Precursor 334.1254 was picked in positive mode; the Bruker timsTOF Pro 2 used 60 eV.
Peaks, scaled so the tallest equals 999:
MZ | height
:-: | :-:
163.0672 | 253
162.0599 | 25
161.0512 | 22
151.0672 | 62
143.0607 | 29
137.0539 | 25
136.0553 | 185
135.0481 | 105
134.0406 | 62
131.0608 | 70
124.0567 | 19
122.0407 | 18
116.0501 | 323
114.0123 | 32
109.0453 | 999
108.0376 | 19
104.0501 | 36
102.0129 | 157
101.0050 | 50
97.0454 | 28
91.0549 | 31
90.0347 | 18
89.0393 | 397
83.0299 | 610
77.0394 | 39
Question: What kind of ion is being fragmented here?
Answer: [M+H]+
Question: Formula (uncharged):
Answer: C14H16FN7S
Question: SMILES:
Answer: Cc1ccc(F)c(-n2nnnc2CSc2nncn2C(C)C)c1
Question: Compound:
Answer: 1-(2-fluoro-5-methylphenyl)-5-({[4-(propan-2-yl)-4H-1,2,4-triazol-3-yl]sulfanyl}methyl)-1H-1,2,3,4-tetrazole
